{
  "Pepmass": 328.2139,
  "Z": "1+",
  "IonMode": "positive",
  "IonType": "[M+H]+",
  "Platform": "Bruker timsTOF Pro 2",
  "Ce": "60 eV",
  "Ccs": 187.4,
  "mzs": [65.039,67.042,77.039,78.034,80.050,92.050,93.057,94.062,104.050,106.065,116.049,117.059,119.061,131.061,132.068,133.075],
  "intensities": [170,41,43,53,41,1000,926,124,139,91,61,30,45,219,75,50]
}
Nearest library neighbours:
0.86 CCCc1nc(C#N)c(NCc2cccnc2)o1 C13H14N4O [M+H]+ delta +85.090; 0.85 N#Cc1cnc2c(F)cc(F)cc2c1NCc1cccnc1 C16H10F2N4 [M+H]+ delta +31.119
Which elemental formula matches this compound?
C18H25N5O
Annotate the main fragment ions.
106.065 C7H8N+; 104.050 C7H6N+; 93.057 C6H7N+; 92.050 C6H6N+; 65.039 C5H5+
Degrees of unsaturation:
9
Structural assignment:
CC(C)CC1(CNC(=O)c2cn(Cc3cccnc3)nn2)CCC1
